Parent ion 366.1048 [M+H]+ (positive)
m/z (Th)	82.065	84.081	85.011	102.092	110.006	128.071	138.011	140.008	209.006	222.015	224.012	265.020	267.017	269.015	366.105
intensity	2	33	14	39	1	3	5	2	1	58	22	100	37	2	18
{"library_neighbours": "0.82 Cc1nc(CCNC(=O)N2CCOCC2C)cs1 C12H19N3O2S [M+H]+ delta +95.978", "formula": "C17H20ClN3O2S", "precursor_ion": "C17H21ClN3O2S+", "groups": "alcohol; urea; benzene ring; pyrrolidine; thiazole; aryl chloride", "name": "N-{2-[2-(4-chlorophenyl)-1,3-thiazol-4-yl]ethyl}-3-hydroxy-3-methylpyrrolidine-1-carboxamide", "smiles": "CC1(O)CCN(C(=O)NCCc2csc(-c3ccc(Cl)cc3)n2)C1", "instrument": "Bruker timsTOF Pro 2", "collision_energy": "stepped 20/40/60 eV", "ccs": "187.4"}
